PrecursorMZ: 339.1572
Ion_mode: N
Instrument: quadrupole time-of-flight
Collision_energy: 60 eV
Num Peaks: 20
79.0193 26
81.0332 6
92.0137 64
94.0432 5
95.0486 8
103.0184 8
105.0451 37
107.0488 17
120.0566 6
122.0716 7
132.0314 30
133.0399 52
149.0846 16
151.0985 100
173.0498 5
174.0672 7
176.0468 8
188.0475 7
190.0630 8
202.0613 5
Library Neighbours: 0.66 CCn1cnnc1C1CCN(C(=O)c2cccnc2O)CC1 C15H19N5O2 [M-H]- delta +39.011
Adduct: [M-H]-
Candidate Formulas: C17H20N6O2 (-0.9 ppm), C19H23F3O2 (-1.6 ppm), C15H30FO3PS (+2.2 ppm), C21H24O4 (-8.8 ppm); 45 CHNOPSFCl formulas within 10 ppm
Formula: C17H20N6O2
Precursor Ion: C17H19N6O2-
Name: 4-(4-ethyl-4H-1,2,4-triazol-3-yl)-1-[5-(furan-2-yl)-1H-pyrazole-3-carbonyl]piperidine
Smiles: CCn1cnnc1C1CCN(C(=O)c2cc(-c3ccco3)[nH]n2)CC1
